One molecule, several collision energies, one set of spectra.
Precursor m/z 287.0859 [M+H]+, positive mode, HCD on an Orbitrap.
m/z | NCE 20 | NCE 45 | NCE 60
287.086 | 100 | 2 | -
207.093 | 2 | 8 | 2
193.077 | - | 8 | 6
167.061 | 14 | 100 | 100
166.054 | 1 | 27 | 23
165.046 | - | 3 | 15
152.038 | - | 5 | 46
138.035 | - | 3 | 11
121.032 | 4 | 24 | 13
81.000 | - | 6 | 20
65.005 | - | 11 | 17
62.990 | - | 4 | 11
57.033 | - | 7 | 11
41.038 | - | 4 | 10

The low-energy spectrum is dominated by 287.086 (C12H16FN2O3S+), the high-energy spectrum by 167.061 (C8H8FN2O+).
Formula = C12H15FN2O3S
Name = 4-fluoro-N-(1-methanesulfonylpropan-2-yl)-N-methyl-1,3-benzoxazol-2-amine
Smiles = CS(=O)(=O)CC(C)N(C)c1nc2c(F)cccc2o1
